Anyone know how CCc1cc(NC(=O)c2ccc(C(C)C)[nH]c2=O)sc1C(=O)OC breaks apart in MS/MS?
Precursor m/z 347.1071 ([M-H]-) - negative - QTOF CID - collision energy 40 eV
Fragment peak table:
tall [over 30%]:
124.0223 [C6H6NS-]	152.0173 [C7H6NOS-]
medium [5 to 30%]:
97.0123 [C5H5S-]	125.0060 [C6H5OS-]	184.0440 [C8H10NO2S-]	287.0855 [C15H15N2O2S-]	347.1079 [C17H19N2O4S-]
short [up to 5%]:
136.0765 [C8H10NO-]	329.0958 [C17H17N2O3S-]
CCS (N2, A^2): 190.4
